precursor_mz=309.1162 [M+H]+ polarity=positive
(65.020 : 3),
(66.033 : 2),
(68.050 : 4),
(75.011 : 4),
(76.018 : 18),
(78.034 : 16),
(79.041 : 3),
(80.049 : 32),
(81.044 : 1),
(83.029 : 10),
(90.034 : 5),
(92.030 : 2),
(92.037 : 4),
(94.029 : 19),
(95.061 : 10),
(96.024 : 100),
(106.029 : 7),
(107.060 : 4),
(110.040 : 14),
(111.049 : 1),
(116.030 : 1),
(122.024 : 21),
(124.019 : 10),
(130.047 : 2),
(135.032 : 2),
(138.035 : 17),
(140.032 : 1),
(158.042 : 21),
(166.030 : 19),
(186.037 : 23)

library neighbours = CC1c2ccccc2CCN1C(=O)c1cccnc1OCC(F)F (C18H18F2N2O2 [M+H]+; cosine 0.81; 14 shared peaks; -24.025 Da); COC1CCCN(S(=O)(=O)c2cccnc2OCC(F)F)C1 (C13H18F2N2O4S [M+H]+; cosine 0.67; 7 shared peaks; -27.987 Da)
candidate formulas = C9H20N6O2S2 (0.0 ppm), C14H14F2N4O2 (+1.4 ppm), C13H21FO5S (-1.5 ppm), C9H14F6N4O (+5.7 ppm), C14H17FN4OS (-5.8 ppm); 45 CHNOPSFCl formulas within 10 ppm
formula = C14H14F2N4O2
precursor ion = C14H15F2N4O2+
fragments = 186.037 C8H6F2NO2+, 122.024 C6H4NO2+, 80.049 C5H6N+
smiles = C1CN(C(=O)c2cccnc2OCC(F)F)Cc2cn[nH]c21
instrument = Bruker timsTOF Pro 2
collision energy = 60 eV
ccs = 165.7
